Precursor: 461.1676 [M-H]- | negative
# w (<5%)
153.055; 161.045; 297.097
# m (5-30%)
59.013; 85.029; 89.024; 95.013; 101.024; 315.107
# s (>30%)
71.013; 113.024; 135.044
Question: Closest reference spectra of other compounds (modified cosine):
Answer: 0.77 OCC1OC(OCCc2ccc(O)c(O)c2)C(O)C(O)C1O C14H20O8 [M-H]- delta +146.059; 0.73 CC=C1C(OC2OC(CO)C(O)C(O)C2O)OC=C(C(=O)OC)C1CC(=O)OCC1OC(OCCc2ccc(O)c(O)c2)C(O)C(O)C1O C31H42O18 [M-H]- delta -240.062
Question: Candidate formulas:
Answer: C17H22F4N8O3 (-0.5 ppm), C18H34F3N2O2PS2 (-0.6 ppm), C14H32ClN6O7P (-2.1 ppm), C20H30O12 (+2.5 ppm); 128 CHNOPSFCl formulas within 5 ppm
Question: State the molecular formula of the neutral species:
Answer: C20H30O12
Question: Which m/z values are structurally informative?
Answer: 113.024 = hexuronic-acid or hexose ring fragment, 59.013 = acetate or sugar cross-ring ion
Question: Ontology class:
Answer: Organic oxygen compounds > Organooxygen compounds
Question: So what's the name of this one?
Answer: Verbasoside
Question: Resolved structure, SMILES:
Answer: CC1OC(OC2C(O)C(CO)OC(OCCc3ccc(O)c(O)c3)C2O)C(O)C(O)C1O
Question: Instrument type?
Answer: Orbitrap ID-X
Question: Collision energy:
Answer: NCE 45%
